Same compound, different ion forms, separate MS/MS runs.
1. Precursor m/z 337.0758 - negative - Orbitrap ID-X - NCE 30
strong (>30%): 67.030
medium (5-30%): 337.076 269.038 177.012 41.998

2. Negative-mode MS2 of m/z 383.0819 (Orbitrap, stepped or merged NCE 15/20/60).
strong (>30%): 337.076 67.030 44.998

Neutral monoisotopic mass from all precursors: 338.0831 from 337.0758 as [M-H]-, 338.0837 from 383.0819 as [M+HCOO]-.
Question: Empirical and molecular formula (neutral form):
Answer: C17H14N4O2S
Question: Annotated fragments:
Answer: from the [M-H]- precursor, 269.038 C14H9N2O2S-; 67.030 C3H3N2-; 41.998 CNO-
Question: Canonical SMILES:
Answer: c1(C(CNC(=O)c2ccc3ncsc3c2)n2cccn2)ccco1
